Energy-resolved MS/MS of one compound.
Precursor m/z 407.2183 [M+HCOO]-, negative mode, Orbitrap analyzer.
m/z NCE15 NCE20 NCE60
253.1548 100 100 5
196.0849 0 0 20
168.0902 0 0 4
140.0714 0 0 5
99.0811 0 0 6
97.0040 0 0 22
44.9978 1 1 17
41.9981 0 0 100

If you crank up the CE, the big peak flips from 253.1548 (C13H21N2O3-) to 41.9981 (CNO-).
FRAGMENTS	253.1548 C13H21N2O3-, 196.0849 C9H12N2O3-, 44.9978 CHO2-, 41.9981 CNO-
FORMULA	C20H30N2O4
NAME	Z-Ile-Leu-aldehyde
SMILES	CCC(C)C(NC(=O)OCc1ccccc1)C(=O)NC(C=O)CC(C)C
